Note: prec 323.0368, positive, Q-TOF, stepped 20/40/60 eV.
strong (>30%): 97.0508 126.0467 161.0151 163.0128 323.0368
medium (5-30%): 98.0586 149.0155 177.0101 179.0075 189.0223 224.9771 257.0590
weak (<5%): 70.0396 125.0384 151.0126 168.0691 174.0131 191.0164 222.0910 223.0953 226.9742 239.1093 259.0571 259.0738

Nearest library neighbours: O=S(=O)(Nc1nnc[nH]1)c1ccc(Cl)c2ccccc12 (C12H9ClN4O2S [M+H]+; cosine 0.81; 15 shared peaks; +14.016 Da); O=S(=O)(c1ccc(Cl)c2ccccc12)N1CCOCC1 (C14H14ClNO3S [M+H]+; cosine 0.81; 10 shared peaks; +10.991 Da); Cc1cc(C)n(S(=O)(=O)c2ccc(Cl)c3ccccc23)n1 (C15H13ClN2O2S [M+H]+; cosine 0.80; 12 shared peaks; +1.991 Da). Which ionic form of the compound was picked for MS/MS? [M+H]+. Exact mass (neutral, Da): 322.0291. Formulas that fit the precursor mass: C13H11ClN4O2S (+1.2 ppm), C18H10O4S (-1.4 ppm), C9H16ClFO7S (+1.8 ppm), C9H19ClO6S2 (-5.1 ppm), C8H11FN6O3S2 (-7.1 ppm); 104 CHNOPSFCl formulas within 10 ppm. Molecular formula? C13H11ClN4O2S. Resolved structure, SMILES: Cn1ncnc1NS(=O)(=O)c1ccc(Cl)c2ccccc12.
